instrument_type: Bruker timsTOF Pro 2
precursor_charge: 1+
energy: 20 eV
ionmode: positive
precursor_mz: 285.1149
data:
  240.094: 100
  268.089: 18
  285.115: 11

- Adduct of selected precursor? [M+H]+
- Candidate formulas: C15H13FN4O (+1.0 ppm), C8H21N4O3PS (+1.5 ppm), C11H18F2O6 (+1.7 ppm); 31 CHNOPSFCl formulas within 10 ppm
- Suggest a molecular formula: C15H13FN4O
- MS2 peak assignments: 268.089 C15H11FN3O+, 240.094 C14H11FN3+
- Which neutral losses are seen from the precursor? H3N (ammonia) to 268.089, CH3NO (formamide (or NH3 + CO)) to 240.094
- Annotation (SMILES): N#Cc1cc(N2CC(F)CC2C(N)=O)nc2ccccc12
- Which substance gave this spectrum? (2S,4R)-1-(4-cyanoquinolin-2-yl)-4-fluoropyrrolidine-2-carboxamide
